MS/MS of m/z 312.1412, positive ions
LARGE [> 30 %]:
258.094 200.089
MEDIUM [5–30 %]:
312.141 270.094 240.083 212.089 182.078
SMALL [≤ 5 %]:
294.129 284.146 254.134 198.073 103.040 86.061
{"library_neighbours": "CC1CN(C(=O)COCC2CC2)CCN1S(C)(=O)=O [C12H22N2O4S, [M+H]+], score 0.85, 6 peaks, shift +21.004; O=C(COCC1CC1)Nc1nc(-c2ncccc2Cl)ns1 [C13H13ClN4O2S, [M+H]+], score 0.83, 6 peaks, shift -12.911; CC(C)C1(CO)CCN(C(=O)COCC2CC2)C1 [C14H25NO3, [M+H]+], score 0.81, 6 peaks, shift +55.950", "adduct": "[M+H]+", "candidate_formulas": "C16H19F2NO3 (+2.0 ppm), C12H18FN7S (+3.5 ppm), C16H22FNO2S (-5.2 ppm), C14H16F3N5 (-6.0 ppm); 30 CHNOPSFCl formulas within 10 ppm", "formula": "C16H19F2NO3", "fragments": "258.094 C12H14F2NO3+; 212.089 C11H12F2NO+; 200.089 C10H12F2NO+", "groups": "amide, benzene ring, morpholine, aryl fluoride", "smiles": "O=C(COCC1CC1)N1CCOC(c2ccc(F)cc2F)C1", "name": "2-(cyclopropylmethoxy)-1-[2-(2,4-difluorophenyl)morpholin-4-yl]ethan-1-one", "instrument": "Bruker timsTOF Pro 2", "collision_energy": "20 eV", "ccs": "170.9"}
